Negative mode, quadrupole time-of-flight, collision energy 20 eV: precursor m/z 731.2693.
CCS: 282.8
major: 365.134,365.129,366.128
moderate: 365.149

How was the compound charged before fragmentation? [2M-H]-. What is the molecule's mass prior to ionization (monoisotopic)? 366.1380. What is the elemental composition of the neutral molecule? C21H19FN2O3.
